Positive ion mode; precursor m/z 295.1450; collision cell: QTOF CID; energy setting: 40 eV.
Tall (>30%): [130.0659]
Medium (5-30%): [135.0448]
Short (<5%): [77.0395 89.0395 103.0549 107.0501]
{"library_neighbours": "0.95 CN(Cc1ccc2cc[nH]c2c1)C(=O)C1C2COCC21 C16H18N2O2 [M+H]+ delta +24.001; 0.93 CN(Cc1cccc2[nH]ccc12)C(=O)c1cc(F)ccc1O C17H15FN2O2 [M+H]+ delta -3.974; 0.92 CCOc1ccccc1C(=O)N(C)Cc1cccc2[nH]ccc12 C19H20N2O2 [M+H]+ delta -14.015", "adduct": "[M+H]+", "candidate_formulas": "C10H20ClFN6O (+2.1 ppm), C16H23O3P (-2.6 ppm), C18H18N2O2 (+3.0 ppm); 24 CHNOPSFCl formulas within 10 ppm", "formula": "C18H18N2O2", "precursor_ion": "C18H19N2O2+", "smiles": "CN(Cc1cccc2[nH]ccc12)C(=O)c1cccc(CO)c1", "name": "3-(hydroxymethyl)-N-[(1H-indol-4-yl)methyl]-N-methylbenzamide"}
